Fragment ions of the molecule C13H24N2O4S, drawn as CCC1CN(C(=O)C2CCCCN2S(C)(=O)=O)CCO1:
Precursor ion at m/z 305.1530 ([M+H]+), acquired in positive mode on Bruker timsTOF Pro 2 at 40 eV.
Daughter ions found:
83.0735:44 = C5H9N+; 84.0813:598 = C5H10N+; 116.1075:37 = C6H14NO+
144.1024:24 = C7H14NO2+; 162.0592:999 = C6H12NO2S+; 164.0562:56
